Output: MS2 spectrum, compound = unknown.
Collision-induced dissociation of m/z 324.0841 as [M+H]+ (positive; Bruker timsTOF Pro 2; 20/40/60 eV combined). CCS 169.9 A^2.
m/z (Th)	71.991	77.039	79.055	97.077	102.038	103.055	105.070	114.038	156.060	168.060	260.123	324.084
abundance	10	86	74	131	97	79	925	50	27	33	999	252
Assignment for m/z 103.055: C8H7+. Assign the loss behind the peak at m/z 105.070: C6H9N3O2S2. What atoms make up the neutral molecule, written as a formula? C14H17N3O2S2. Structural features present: aniline nitrogen, benzene ring, pyrrolidine. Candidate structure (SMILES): Cc1ccccc1CS(=O)(=O)c1nnc(N2CCCC2)s1.
